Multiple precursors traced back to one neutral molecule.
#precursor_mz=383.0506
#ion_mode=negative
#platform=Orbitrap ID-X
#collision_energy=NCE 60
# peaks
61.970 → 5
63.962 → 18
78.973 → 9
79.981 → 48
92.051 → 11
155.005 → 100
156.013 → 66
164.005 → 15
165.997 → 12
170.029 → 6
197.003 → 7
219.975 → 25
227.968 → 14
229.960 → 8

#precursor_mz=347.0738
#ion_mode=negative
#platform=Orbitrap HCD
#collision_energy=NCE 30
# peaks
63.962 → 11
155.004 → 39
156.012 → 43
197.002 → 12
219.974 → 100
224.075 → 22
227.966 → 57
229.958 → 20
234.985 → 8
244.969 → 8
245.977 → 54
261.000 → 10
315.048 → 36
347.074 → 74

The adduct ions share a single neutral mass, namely 348.0812 from 383.0506 as [M+Cl]-; 348.0811 from 347.0738 as [M-H]-.
formula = C13H20N2O5S2
fragments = from the [M-H]- precursor, 245.977 C7H6N2O4S2-, 227.966 C7H4N2O3S2-, 219.974 C6H6NO4S2-, 156.012 C6H6NO2S-, 155.004 C6H5NO2S-
smiles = COC1CC(NS(=O)(=O)c2cccc(S(N)(=O)=O)c2)C1(C)C
